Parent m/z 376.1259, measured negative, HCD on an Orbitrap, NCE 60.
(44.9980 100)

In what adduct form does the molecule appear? [M+HCOO]-. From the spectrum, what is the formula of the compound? C15H25NO3S2. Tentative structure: CC(C)(C)c1ccc(CNCC2(O)CCS(=O)(=O)CC2)s1.
